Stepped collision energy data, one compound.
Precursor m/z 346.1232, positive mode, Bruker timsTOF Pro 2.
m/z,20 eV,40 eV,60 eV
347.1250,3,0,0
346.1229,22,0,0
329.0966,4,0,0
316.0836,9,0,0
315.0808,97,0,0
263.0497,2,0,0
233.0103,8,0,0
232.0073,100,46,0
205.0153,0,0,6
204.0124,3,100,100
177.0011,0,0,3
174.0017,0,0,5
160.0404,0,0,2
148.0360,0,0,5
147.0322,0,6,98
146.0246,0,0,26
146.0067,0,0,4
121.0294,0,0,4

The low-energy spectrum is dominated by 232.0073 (C11H6NO3S+), the high-energy spectrum by 204.0124 (C10H6NO2S+).
Adduct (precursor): [M+H]+. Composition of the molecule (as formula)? C17H19N3O3S. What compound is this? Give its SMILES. c12cc(-c3ncc(C(=O)N(C)C(CN)C4CC4)s3)ccc1OCO2.
